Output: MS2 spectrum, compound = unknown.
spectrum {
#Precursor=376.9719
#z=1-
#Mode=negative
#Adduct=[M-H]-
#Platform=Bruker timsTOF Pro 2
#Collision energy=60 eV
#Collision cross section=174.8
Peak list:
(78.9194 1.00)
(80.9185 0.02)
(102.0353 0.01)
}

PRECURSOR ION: C14H10BrN4O2S-
FORMULA: C14H11BrN4O2S
SMILES: O=S(=O)(Nc1cc(-c2ccncc2)n[nH]1)c1ccccc1Br
